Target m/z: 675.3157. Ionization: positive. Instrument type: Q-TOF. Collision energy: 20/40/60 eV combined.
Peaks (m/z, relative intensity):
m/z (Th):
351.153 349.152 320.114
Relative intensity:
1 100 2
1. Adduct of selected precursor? [2M+Na]+
2. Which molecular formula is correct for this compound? C19H22N2O3
